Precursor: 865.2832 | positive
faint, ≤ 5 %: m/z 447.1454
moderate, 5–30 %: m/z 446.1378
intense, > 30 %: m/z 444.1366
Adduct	[2M+Na]+
Neutral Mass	421.1460
Formula	C23H23N3O3S
Instrument	Bruker timsTOF Pro 2
Collision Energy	20 eV
Ccs	273.8
